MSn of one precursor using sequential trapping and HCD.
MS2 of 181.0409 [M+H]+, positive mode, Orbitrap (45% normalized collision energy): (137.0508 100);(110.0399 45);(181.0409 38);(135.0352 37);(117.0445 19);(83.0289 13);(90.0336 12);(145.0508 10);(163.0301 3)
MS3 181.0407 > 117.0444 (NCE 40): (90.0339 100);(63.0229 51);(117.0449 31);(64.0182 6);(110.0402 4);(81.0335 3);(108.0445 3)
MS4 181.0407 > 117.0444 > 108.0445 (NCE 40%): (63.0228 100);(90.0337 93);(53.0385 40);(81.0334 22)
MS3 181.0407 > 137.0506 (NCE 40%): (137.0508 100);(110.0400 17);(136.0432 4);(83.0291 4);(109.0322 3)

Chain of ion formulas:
C8H6FN2O2+ -(CHFO2)-> C7H5N2+
C8H6FN2O2+ -(CO2)-> C7H6FN2+
Which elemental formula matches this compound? C8H5FN2O2
In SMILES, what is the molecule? O=C(O)c1cc2nc[nH]c2cc1F
